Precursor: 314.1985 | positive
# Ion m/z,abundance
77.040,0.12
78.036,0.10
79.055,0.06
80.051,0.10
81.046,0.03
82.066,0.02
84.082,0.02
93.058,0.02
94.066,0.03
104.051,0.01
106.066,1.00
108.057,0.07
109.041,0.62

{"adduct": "[M+H]+", "candidate_formulas": "C17H23N5O (+3.1 ppm), C11H25F2N5O3 (-4.2 ppm), C12H29FN3O3P (-5.9 ppm); 15 CHNOPSFCl formulas within 10 ppm", "formula": "C17H23N5O", "precursor_ion": "C17H24N5O+", "groups": "amide; tertiary amine; pyridine; piperidine; imidazole", "smiles": "CC(c1ccncc1)N1CCC(NC(=O)c2cn(C)cn2)CC1", "instrument": "Bruker timsTOF Pro 2", "collision_energy": "60 eV", "ccs": "176.5"}
